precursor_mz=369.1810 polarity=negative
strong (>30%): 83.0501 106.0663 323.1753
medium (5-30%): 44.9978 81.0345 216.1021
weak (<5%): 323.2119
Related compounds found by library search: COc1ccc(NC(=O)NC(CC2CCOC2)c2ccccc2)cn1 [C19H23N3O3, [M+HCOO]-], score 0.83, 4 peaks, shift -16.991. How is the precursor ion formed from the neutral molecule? [M+HCOO]-. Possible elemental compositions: C15H24F4N2O (+1.0 ppm), C10H22F2N8O2 (-1.8 ppm), C20H24N2O2 (-3.0 ppm), C11H26FN6O2P (-3.4 ppm), C13H29N2O5P (+4.3 ppm); 13 CHNOPSFCl formulas within 5 ppm. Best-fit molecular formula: C20H24N2O2. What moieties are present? amide, benzene ring. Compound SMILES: Cc1cccc(NC(=O)CCCCC(=O)Nc2cccc(C)c2)c1. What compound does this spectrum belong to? N,N'-bis(3-methylphenyl)hexanediamide. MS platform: Orbitrap ID-X. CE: stepped or merged NCE 15/20/60.
